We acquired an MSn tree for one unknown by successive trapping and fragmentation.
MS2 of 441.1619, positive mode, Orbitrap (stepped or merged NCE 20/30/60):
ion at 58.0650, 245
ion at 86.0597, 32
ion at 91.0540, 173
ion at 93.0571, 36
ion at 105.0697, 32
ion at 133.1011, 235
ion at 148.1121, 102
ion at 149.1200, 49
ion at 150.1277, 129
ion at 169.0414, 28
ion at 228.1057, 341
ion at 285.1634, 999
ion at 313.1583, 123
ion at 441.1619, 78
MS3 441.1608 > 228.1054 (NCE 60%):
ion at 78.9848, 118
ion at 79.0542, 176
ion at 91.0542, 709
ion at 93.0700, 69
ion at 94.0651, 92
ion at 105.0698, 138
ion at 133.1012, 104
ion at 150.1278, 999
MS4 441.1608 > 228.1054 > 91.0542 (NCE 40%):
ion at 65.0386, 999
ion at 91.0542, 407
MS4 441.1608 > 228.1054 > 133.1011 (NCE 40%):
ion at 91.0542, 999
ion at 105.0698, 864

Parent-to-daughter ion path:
C21H30ClN2O4S+ -(C10H12ClNO2)-> C11H18NO2S+ -(CH5NO2S)-> C10H13+
ADDUCT: [M+H]+
FORMULA: C21H29ClN2O4S
SMILES: CC(C)(Oc1ccc(Cl)cc1)C(=O)NC1C2CC3CC1CC(NS(C)(=O)=O)(C3)C2
